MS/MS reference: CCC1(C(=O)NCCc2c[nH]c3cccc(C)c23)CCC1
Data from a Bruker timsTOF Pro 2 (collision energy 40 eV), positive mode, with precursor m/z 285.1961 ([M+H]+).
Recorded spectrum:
strong (>30%): 158.097 [C11H12N+] 143.073 [C10H9N+]
medium (5-30%): 83.086 [C6H11+]
weak (<5%): 157.089 [C11H11N+] 131.086
CCS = 165.4
